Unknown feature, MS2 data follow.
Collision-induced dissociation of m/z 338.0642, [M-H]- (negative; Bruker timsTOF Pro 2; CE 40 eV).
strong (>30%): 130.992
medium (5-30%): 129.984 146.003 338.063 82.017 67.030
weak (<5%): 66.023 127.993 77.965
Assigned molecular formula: C14H17N3O3S2
Contained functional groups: sulfonamide, piperidine, thiophene, imidazole
What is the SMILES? N1(S(=O)(=O)c2ncc[nH]2)CCC2(CC1)OCCc1ccsc12
